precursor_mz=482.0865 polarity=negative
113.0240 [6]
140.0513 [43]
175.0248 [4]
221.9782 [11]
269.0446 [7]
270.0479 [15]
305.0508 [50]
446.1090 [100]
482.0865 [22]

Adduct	[M+Cl]-
Neutral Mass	447.1184
Candidate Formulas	C12H27Cl2F3N5O3P (-2.2 ppm), C22H23ClFN3O2S (-2.8 ppm), C23H21N5OS2 (-3.7 ppm), C16H28Cl2F5NOS (-4.0 ppm), C17H26ClF3NO5P (-4.1 ppm); 137 CHNOPSFCl formulas within 5 ppm
Formula	C22H23ClFN3O2S
Groups	alcohol; urea; benzene ring; thiazole; aryl fluoride; aryl chloride
Smiles	CC(C)(C)c1nc(-c2cccc(Cl)c2)c(CNC(=O)Nc2ccc(CO)c(F)c2)s1
Instrument	Orbitrap ID-X
Collision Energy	NCE 20%
